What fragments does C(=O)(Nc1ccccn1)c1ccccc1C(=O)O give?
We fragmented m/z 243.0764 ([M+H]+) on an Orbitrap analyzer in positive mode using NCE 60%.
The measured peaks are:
Major, > 30 %: [65.0382 / 78.0334 / 95.0600 / 96.0440 / 121.0280 / 130.0284 / 149.0230]
Moderate, 5–30 %: [121.0391]
